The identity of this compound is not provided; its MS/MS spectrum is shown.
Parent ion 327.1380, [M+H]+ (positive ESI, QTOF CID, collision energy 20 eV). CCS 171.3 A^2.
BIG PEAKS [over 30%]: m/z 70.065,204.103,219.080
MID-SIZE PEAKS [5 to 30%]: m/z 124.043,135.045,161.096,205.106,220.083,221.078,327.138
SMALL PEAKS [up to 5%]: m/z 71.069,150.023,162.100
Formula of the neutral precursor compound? C15H22N2O4S. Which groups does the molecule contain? methoxy; urea; benzene ring; pyrrolidine. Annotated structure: COc1ccc(C2CCCN2C(=O)NCCS(C)(=O)=O)cc1.
